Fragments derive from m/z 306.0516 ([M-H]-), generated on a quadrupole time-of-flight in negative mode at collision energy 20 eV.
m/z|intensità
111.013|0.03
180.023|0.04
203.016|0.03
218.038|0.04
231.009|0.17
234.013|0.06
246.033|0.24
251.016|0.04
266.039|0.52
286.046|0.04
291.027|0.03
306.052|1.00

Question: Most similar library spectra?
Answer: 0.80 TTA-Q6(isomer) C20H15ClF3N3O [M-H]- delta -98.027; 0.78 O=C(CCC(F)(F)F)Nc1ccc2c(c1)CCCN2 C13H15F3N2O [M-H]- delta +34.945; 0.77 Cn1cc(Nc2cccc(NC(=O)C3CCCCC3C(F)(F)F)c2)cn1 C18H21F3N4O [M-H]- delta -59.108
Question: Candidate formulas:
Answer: C13H13ClF3NO2 (+0.6 ppm), C8H14Cl2F3N5 (+3.4 ppm), C8H14ClN7O2S (-9.6 ppm); 63 CHNOPSFCl formulas within 10 ppm
Question: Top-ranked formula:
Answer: C13H13ClF3NO2
Question: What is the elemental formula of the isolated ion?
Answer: C13H12ClF3NO2-
Question: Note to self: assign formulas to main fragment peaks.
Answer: 286.046 C13H11ClF2NO2-, 266.039 C13H10ClFNO2-, 251.016 C12H7ClFNO2-, 246.033 C13H9ClNO2-, 234.013 C12H6ClFNO-
Question: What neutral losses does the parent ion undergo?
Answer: FH (hydrogen fluoride) to 286.046
Question: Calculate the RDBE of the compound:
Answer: 6
Question: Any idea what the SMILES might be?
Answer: COc1cc(Cl)ccc1CNC(=O)C1CC1C(F)(F)F
